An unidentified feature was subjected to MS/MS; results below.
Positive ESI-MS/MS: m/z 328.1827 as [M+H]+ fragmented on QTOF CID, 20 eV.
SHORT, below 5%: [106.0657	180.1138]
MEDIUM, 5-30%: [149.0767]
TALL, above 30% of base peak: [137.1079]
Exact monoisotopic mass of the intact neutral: 327.1747
Calculated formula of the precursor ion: C19H23FN3O+
Annotate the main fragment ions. 180.1138 C9H14N3O+, 149.0767 C10H10F+, 106.0657 C7H8N+
What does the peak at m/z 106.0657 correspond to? C7H8N+
Loss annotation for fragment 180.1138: C10H9F
Provide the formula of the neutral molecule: C19H22FN3O
Rings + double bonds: 10
Please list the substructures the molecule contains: urea; benzene ring; pyridine; aryl fluoride
Can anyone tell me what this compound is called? 1-(6-fluoro-1,2,3,4-tetrahydronaphthalen-1-yl)-3-methyl-3-[(5-methylpyridin-2-yl)methyl]urea
Suggested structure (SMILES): Cc1ccc(CN(C)C(=O)NC2CCCc3cc(F)ccc32)nc1
